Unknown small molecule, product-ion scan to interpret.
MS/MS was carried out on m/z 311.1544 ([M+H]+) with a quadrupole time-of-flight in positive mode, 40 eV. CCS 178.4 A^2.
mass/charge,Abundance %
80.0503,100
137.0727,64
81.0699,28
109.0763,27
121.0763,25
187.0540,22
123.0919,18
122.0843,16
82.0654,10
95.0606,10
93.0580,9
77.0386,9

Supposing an [M+H]+ ion, M works out to 311.1544 - 1.0073 = 310.1471 Da.
Formula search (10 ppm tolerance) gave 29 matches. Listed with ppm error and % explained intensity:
C9H17F3N8O -2.0 ppm, 94%
C14H22N4O2S +2.5 ppm, 100%
C11H18N8O3 -9.9 ppm, 94%
Annotation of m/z 187.0540 as C7H11N2O2S+ requires C14H22N4O2S; C11H18N8O3 cannot supply it.
C14H22N4O2S accounts for the largest share of fragment intensity and is selected (+2.5 ppm, RDBE 6).
Explained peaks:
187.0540 C7H11N2O2S+, loss of C7H12N2
123.0919 C7H11N2+, loss of C7H12N2O2S
122.0843 C7H10N2+, loss of C7H13N2O2S
121.0763 C7H9N2+, loss of C7H14N2O2S
109.0763 C6H9N2+, loss of C8H14N2O2S
95.0606 C5H7N2+, loss of C9H16N2O2S
82.0654 C5H8N+, loss of C9H15N3O2S
81.0699 C6H9+, loss of C8H14N4O2S
80.0503 C5H6N+, loss of C9H17N3O2S
Fragment-to-structure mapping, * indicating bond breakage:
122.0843 *c1cc(C2CC2)nn1C
121.0763 *c1cc(C2CC2)nn1C
109.0763 *c1cc(C2CC2)nn1*
82.0654 *C(N)C1(*)CCC1
The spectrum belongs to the C14H22N4O2S compound Cn1nc(C2CC2)cc1S(=O)(=O)N1CC(N)C2(CCC2)C1.
